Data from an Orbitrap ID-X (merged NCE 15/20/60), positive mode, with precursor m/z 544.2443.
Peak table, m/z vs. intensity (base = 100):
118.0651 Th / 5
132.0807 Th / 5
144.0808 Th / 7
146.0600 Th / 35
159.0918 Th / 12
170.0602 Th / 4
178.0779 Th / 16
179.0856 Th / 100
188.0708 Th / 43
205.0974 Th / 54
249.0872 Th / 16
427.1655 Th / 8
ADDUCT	[M+NH4]+
CANDIDATE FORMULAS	C31H30N2O6 (+0.2 ppm), C23H31F5N2O6 (+0.5 ppm), C22H40FN2O5PS2 (+0.8 ppm), C20H32F6N2O7 (-1.7 ppm), C24H36ClFN6S2 (-2.0 ppm); 205 CHNOPSFCl formulas within 5 ppm
FORMULA	C31H30N2O6
PRECURSOR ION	C31H34N3O6+
CLASS	Benzenoids > Fluorenes
SMILES	CC(C)(C)OC(=O)n1cc(CC(NC(=O)OCC2c3ccccc3-c3ccccc32)C(=O)O)c2ccccc21
NAME	Fmoc-D-Trp(Boc)-OH
